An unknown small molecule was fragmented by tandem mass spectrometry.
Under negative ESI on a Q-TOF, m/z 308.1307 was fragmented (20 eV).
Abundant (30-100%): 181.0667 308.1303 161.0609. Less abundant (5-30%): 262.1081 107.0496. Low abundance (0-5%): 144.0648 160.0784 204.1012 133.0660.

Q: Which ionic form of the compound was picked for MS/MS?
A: [M-H]-
Q: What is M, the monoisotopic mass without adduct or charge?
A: 309.1376
Q: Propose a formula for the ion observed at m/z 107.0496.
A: C7H7O-
Q: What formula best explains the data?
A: C16H20FNO4
Q: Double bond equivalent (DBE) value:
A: 7
Q: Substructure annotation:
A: carboxylic acid; amide; benzene ring; morpholine; aryl fluoride
Q: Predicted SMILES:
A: CC(Cc1ccccc1F)C(=O)N1CCOC(CC(=O)O)C1
